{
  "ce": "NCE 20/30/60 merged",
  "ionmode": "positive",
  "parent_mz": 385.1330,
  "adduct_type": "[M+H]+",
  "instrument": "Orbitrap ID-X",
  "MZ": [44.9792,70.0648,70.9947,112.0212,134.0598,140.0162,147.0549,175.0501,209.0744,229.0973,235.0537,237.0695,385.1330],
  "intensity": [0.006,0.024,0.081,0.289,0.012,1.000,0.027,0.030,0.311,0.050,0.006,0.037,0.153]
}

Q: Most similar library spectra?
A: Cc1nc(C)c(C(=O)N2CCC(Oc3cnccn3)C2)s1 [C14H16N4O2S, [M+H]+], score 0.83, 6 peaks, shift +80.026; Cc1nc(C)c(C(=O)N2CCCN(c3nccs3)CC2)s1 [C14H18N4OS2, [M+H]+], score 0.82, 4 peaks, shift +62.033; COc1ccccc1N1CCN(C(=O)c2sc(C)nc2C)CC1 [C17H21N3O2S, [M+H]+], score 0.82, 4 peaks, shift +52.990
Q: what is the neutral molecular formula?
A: C19H20N4O3S
Q: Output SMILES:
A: COc1ccc(-c2noc(C3CCCN3C(=O)c3sc(C)nc3C)n2)cc1
Q: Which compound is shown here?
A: 5-[1-(2,4-DIMETHYL-1,3-THIAZOLE-5-CARBONYL)PYRROLIDIN-2-YL]-3-(4-METHOXYPHENYL)-1,2,4-OXADIAZOLE
